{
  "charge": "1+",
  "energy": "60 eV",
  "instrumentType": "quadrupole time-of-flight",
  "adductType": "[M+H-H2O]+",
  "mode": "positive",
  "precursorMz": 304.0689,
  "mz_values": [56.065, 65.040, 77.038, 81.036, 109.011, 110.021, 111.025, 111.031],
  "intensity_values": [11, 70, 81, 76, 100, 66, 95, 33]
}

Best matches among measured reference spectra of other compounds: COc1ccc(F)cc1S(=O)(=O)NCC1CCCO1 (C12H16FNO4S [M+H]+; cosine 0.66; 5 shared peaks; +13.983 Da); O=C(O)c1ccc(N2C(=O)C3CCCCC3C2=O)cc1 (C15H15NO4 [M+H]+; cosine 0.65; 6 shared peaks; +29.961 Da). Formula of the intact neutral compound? C12H19NO5S2. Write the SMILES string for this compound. COCC(C)(CC(=O)O)NS(=O)(=O)c1sc(C)cc1C. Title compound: 3-(3,5-dimethylthiophene-2-sulfonamido)-4-methoxy-3-methylbutanoic acid.
